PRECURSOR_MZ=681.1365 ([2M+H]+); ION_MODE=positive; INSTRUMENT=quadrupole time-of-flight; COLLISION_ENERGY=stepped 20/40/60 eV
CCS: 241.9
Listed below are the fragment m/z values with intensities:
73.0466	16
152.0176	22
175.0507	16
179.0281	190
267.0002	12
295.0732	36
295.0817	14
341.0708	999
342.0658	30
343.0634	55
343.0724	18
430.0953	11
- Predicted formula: C16H12N4O3S
- Assigned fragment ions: 179.0281 C8H7N2OS+
- Moieties: nitro; benzene ring; indole; thiophene; pyrimidine
- Best-matching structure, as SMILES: Cc1cc2c(=O)[nH]c(Cc3c[nH]c4ccc([N+](=O)[O-])cc34)nc2s1
